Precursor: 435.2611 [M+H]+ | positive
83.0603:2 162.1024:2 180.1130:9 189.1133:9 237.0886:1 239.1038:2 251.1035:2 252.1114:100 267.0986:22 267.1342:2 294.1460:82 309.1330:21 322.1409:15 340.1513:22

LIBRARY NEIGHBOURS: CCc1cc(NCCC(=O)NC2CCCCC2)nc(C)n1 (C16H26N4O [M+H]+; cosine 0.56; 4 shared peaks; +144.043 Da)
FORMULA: C23H30N8O
PRECURSOR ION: C23H31N8O+
FRAGMENTS: 322.1409 C16H16N7O+; 309.1330 C15H15N7O+; 294.1460 C15H16N7+; 189.1133 C10H13N4+
RDBE: 13
CLASS: Diazinanes / Piperazines
NAME: Ribociclib
SMILES: CN(C)C(=O)c1cc2cnc(Nc3ccc(N4CCNCC4)cn3)nc2n1C1CCCC1
INSTRUMENT: Orbitrap ID-X
COLLISION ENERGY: NCE 60%
